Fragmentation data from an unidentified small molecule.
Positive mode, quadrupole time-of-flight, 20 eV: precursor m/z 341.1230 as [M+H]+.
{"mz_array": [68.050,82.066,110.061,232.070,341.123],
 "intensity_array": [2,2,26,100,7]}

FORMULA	C15H15F3N4O2
SMILES	O=c1c2c(C(F)(F)F)cc(C)nc2n(C)n1Cc1c(C)noc1C
